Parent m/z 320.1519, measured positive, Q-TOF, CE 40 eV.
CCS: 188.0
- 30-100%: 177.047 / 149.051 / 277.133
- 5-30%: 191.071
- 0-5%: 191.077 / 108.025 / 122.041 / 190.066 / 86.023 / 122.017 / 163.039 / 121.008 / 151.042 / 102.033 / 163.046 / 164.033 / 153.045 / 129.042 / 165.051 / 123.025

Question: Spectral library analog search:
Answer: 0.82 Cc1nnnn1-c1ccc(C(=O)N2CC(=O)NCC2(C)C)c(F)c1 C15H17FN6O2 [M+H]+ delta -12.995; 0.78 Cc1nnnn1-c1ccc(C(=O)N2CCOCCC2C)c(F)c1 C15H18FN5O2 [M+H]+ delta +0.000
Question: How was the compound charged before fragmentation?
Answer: [M+H]+
Question: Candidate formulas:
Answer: C15H18FN5O2 (+0.5 ppm), C15H26FNOS2 (+2.0 ppm), C9H24Cl2FN7 (-2.5 ppm); 33 CHNOPSFCl formulas within 10 ppm
Question: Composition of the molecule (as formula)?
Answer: C15H18FN5O2
Question: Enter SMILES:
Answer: CCOC1CCN(C(=O)c2ccc(-n3nnnc3C)cc2F)C1
